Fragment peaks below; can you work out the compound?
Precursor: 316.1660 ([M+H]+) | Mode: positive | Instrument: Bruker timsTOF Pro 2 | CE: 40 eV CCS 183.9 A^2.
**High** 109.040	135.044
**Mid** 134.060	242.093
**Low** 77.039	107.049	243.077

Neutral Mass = 315.1583
Precursor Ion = C17H22N3O3+
Fragments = 242.093 C13H12N3O2+, 135.044 C8H7O2+, 134.060 C8H8NO+, 109.040 C5H5N2O+, 107.049 C7H7O+
Diagnostic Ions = 77.039 = phenyl
Formula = C17H21N3O3
Rdbe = 9
Groups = carboxylic acid, amide, benzene ring, pyrazole
Smiles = Cc1cc(C(=O)NCc2cccc(C(=O)O)c2)nn1C(C)(C)C
